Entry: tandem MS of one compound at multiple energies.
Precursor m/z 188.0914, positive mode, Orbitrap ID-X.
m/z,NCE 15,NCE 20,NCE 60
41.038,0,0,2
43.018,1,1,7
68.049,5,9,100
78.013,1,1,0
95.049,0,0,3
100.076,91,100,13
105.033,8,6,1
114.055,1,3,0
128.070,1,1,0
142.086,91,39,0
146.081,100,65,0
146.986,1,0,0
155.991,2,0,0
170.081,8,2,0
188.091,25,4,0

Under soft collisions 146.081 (C6H12NO3+) leads; under hard collisions 68.049 (C4H6N+) leads.
Question: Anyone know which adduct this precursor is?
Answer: [M+H]+
Question: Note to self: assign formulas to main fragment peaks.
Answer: 146.081 C6H12NO3+, 142.086 C7H12NO2+, 100.076 C5H10NO+, 68.049 C4H6N+
Question: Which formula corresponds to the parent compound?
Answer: C8H13NO4
Question: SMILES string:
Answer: COC1CC(C(=O)O)N(C(C)=O)C1
